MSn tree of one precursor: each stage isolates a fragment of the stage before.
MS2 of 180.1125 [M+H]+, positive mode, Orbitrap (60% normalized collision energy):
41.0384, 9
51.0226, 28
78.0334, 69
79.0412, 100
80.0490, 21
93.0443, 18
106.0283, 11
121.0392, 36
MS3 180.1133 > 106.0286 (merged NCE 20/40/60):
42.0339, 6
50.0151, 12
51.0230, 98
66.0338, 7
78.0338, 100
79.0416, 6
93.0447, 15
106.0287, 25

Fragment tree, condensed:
C9H14N3O+ -(C3H10N2)-> C6H4NO+
- Formula: C9H13N3O
- Structural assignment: CC(C)NNC(=O)c1ccncc1
- What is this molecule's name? iproniazid
